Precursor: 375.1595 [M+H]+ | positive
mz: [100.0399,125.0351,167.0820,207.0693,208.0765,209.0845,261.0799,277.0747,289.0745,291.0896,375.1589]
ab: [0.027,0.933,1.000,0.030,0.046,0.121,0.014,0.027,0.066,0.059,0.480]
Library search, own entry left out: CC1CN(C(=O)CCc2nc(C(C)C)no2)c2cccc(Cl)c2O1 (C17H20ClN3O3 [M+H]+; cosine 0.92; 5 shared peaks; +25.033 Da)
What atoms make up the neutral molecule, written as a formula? C19H23ClN4O2
Ion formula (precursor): C19H24ClN4O2+
Peak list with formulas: 291.0896 C15H16ClN2O2+, 289.0745 C15H14ClN2O2+, 209.0845 C11H14ClN2+, 167.0820 C8H11N2O2+, 125.0351 C5H5N2O2+
Note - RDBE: 10
Suggested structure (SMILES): CC(C)c1noc(CCC(=O)N2CCN(C3CC3)c3ccc(Cl)cc32)n1
Instrument: Bruker timsTOF Pro 2
Energy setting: 20 eV
Collision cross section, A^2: 194.8
